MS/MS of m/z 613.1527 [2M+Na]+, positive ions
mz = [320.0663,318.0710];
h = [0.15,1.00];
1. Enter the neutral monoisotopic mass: 295.0813
2. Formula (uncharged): C13H17N3OS2
3. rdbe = 7
4. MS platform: Bruker timsTOF Pro 2
5. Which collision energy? 20 eV
6. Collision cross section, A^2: 238.1
